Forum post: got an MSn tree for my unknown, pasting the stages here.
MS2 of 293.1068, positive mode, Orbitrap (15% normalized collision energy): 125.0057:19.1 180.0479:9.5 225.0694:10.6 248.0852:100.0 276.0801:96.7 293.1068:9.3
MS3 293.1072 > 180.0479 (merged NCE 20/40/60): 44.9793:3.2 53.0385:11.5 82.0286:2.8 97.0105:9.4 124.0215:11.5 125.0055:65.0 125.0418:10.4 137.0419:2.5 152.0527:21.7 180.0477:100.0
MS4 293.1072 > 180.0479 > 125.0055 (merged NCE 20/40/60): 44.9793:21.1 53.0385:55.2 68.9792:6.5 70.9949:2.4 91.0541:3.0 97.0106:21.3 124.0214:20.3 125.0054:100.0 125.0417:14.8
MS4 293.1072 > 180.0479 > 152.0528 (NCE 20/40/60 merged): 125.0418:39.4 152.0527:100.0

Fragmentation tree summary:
C13H17N4O2S+ -(C4H7N3O)-> C9H10NOS+ -(C3H5N)-> C6H5OS+
C13H17N4O2S+ -(C4H7N3O)-> C9H10NOS+ -(CO)-> C8H10NS+
ADDUCT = [M+H]+
FORMULA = C13H16N4O2S
SMILES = Cc1csc(C(=O)NC(C)(Cn2cccn2)C(N)=O)c1
